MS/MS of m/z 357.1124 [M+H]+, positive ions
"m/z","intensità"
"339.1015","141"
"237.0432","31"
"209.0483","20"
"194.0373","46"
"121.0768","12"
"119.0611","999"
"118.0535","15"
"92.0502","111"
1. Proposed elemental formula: C18H17ClN4O2
2. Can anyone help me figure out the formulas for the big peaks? 339.1015 C18H16ClN4O+; 119.0611 C7H7N2+; 92.0502 C6H6N+
3. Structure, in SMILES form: O=C(Nc1cc(N2CCCC2=O)ccc1Cl)c1ccnc(C2CC2)n1
4. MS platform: Bruker timsTOF Pro 2
5. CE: 40 eV
6. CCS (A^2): 181.5
